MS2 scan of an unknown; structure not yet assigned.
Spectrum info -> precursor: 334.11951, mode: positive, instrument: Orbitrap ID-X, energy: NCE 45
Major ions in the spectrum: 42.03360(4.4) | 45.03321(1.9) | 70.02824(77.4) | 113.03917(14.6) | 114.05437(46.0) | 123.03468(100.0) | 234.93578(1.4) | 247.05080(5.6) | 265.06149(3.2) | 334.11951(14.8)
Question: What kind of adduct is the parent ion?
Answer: [M+H]+
Question: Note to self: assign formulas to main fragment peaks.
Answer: 247.05080 C12H8FN2O3+; 114.05437 C5H8NO2+; 70.02824 C3H4NO+
Question: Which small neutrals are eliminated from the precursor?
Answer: C4H9NO (morpholine) to 247.05080
Question: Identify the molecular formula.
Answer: C16H16FN3O4
Question: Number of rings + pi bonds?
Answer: 10
Question: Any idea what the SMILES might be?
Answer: c1cc(-n2nc(C(=O)N3CCOCC3)c(OC)cc2=O)ccc1F
